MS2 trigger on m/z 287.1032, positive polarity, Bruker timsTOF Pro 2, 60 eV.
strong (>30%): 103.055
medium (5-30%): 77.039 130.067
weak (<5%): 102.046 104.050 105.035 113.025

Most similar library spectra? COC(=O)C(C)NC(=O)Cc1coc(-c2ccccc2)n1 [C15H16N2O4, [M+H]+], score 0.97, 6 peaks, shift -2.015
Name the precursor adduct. [M+H]+
Possible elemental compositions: C10H17F3N2O2S (-1.3 ppm), C15H14N2O4 (+2.0 ppm), C10H20FO6P (-7.8 ppm); 40 CHNOPSFCl formulas within 10 ppm
Give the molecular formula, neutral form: C15H14N2O4
Best-matching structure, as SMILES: O=C(O)C1CC1C(=O)NCc1coc(-c2ccccc2)n1
